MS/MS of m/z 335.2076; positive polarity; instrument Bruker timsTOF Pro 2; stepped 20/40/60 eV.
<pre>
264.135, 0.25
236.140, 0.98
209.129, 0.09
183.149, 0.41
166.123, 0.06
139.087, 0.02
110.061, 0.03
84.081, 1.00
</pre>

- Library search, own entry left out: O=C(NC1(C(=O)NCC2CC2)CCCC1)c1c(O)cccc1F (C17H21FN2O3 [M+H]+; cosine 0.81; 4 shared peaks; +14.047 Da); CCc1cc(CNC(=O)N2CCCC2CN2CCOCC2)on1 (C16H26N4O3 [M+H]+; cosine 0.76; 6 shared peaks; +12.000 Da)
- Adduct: [M+H]+
- Neutral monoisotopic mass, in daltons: 334.2005
- Molecular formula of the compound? C17H26N4O3
- Formula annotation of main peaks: 264.135 C13H18N3O3+, 236.140 C12H18N3O2+, 209.129 C11H17N2O2+, 183.149 C10H19N2O+, 166.123 C10H16NO+, 84.081 C5H10N+
- Candidate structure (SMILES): CCc1onc(C)c1NC(=O)NC1(C(=O)NCC2CC2)CCCC1
